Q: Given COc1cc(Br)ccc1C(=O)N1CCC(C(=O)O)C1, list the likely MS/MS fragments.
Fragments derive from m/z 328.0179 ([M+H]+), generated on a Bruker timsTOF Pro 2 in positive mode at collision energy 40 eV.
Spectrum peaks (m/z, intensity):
212.955 | 1000 <C8H6BrO2+> / 197.932 | 23 <C7H3BrO2+> / 169.937 | 85 <C6H3BrO+> / 154.950 | 97 <C6H4Br+>
CCS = 164.5
